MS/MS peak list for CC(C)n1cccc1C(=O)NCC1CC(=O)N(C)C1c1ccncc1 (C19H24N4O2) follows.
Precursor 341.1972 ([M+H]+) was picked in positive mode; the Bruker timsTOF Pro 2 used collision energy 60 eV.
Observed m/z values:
80.0496 123
82.0655 20
94.0287 999
103.0542 23
105.0448 54
110.0607 41
117.0579 42
118.0648 32
120.0678 20
120.0809 20
130.0656 164
132.0811 26
136.0760 105
145.0762 20
146.0835 21
147.0925 32
161.1079 29
175.0870 27
